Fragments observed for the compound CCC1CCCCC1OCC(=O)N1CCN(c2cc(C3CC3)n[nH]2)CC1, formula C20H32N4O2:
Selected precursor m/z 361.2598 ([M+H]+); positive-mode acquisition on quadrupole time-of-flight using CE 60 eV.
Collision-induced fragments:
69.0710 3 C5H9+
80.0506 2 C5H6N+
102.0557 3 C4H8NO2+
107.0612 3 C6H7N2+
108.0566 3 C5H6N3+
109.0642 6 C7H9O+
110.0716 2 C5H8N3+
120.0563 2 C6H6N3+
122.0726 10 C6H8N3+
124.0876 6 C6H10N3+
128.0713 3 C6H10NO2+
134.0722 4 C7H8N3+
136.0875 8 C7H10N3+
148.0877 4 C8H10N3+
150.1033 100 C8H12N3+
176.1188 2 C10H14N3+
178.0983 2 C9H12N3O+
190.1214 3
191.1300 10 C10H15N4+
193.1457 46 C10H17N4+
Collision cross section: 187.8
